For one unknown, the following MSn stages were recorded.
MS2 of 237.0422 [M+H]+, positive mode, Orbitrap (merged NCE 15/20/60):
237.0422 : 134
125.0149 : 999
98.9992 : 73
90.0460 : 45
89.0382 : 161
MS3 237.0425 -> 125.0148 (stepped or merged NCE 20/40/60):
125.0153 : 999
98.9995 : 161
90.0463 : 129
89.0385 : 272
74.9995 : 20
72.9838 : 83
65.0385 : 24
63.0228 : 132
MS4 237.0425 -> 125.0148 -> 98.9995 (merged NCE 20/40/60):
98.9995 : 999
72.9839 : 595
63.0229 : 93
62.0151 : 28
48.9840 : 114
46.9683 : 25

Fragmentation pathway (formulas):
C11H10ClN2O2+ -(C4H4N2O2)-> C7H6Cl+ -(C2H2)-> C5H4Cl+
1. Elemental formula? C11H9ClN2O2
2. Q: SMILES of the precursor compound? O=C(O)c1cnn(Cc2cccc(Cl)c2)c1
